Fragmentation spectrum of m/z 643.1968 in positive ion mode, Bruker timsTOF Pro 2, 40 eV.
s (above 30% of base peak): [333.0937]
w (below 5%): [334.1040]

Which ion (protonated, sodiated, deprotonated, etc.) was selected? [2M+Na]+. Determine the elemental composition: C14H13F3N4O. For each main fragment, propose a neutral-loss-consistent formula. 333.0937 C14H13F3N4NaO+. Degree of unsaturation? 9.
